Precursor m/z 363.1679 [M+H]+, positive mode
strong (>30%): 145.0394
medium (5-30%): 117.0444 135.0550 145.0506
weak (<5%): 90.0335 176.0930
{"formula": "C18H18N8O", "smiles": "c12cc(C(=O)N3CCN(c4ncnc5c4cnn5C)CC3)ccc1nc[nH]2", "instrument": "Orbitrap ID-X", "collision_energy": "NCE 60%"}
